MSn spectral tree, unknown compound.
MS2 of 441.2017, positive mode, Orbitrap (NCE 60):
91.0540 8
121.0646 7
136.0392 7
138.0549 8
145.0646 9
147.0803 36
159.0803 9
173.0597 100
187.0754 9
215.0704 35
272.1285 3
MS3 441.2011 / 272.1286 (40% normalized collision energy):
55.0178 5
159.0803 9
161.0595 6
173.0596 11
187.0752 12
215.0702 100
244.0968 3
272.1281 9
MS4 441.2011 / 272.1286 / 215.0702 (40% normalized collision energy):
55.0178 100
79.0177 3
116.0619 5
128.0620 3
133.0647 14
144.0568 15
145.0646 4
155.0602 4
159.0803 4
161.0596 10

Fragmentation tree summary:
C24H29N2O6+, minus C8H11NO3 gives C16H18NO3+, minus C3H7N gives C13H11O3+
Adduct	[M+H]+
Formula	C24H28N2O6
Smiles	c1(N2C(=O)CCC(C(=O)NCCCOC)C2c2ccc(OC)cc2)ccc2c(c1)OCO2
Name	1-(2H-1,3-BENZODIOXOL-5-YL)-2-(4-METHOXYPHENYL)-N-(3-METHOXYPROPYL)-6-OXOPIPERIDINE-3-CARBOXAMIDE
